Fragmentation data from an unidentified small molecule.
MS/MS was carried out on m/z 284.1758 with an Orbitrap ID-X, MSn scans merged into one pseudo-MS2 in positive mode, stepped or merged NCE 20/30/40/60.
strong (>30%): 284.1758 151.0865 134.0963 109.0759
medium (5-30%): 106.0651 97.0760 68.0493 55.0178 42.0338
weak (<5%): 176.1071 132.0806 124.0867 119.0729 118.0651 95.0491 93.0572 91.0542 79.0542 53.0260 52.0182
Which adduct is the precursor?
[M+H]+
Deduce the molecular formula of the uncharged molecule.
C17H21N3O
Which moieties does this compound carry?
amide, benzene ring, pyrazole
Which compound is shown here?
3-(3,5-dimethyl-1H-pyrazol-4-yl)-1-(3-methyl-2,3-dihydro-1H-indol-1-yl)propan-1-one
Please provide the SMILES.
Cc1n[nH]c(C)c1CCC(=O)N1CC(C)c2ccccc21
